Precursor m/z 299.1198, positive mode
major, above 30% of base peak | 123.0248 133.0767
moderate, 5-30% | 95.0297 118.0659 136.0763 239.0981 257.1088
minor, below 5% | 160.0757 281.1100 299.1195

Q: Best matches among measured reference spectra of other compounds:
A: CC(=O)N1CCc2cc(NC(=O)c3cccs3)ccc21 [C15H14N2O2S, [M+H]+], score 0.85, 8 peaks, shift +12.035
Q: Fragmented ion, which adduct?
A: [M+H]+
Q: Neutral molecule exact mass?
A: 298.1118
Q: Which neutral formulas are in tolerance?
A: C17H15FN2O2 (+2.6 ppm), C9H16F6N2O2 (+3.1 ppm), C7H16F2N8OS (-3.6 ppm), C11H20ClFN2O4 (+9.9 ppm); 36 CHNOPSFCl formulas within 10 ppm
Q: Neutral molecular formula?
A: C17H15FN2O2
Q: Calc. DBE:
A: 11
Q: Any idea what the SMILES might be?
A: CC(=O)N1CCc2cc(NC(=O)c3ccccc3F)ccc21
Q: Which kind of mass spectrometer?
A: Bruker timsTOF Pro 2
Q: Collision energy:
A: 40 eV
Q: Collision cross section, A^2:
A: 173.2
